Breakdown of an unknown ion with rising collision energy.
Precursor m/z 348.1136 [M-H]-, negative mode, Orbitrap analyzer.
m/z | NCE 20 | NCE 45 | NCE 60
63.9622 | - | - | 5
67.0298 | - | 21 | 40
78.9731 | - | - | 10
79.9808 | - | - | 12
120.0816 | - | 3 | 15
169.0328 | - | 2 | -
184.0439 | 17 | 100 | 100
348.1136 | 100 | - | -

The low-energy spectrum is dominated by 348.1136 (C15H18N5O3S-), the high-energy spectrum by 184.0439 (C8H10NO2S-).
fragments	184.0439 C8H10NO2S-, 79.9808 H2NO2S-, 78.9731 HNO2S-
formula	C15H19N5O3S
smiles	Cc1ccc(S(=O)(=O)NCc2nnc3n2CCN(C)C3=O)c(C)c1
